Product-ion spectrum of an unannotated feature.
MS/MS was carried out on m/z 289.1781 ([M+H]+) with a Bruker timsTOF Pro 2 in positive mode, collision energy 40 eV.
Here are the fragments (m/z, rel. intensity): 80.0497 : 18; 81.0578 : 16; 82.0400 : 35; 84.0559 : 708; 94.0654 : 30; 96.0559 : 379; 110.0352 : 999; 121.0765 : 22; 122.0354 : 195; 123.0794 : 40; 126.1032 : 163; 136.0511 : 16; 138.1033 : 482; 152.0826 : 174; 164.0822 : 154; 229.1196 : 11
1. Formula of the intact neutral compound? C14H20N6O
2. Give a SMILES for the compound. CC1CC1c1cc(NC(=O)Nc2ccn(C(C)C)n2)[nH]n1
